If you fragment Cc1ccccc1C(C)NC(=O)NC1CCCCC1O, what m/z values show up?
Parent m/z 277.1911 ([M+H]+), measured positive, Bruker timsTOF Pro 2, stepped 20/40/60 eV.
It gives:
mz = 77.0396, 79.0550, 81.0706, 91.0549, 93.0706, 98.0972, 103.0552, 104.0627, 115.0552, 116.1081, 117.0707, 119.0864, 141.1031, 159.1138, 277.1923
abundance = 7, 7, 24, 29, 2, 78, 8, 7, 5, 100, 17, 70, 5, 2, 15
